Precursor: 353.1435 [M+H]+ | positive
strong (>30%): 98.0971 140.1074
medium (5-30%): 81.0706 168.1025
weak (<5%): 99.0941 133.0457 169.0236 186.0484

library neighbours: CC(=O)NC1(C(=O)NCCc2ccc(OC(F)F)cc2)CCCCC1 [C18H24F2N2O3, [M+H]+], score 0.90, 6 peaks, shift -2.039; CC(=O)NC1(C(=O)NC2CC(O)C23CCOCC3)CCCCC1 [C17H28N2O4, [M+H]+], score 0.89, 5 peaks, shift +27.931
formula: C18H22ClFN2O2
precursor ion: C18H23ClFN2O2+
fragments: 186.0484 C9H10ClFN+; 168.1025 C9H14NO2+; 140.1074 C8H14NO+; 98.0971 C6H12N+; 81.0706 C6H9+
rdbe: 8
smiles: CC(=O)NC(CC1CCC1)C(=O)NC1CC1c1ccc(Cl)c(F)c1
instrument: Bruker timsTOF Pro 2
collision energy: stepped 20/40/60 eV
ccs: 270.5
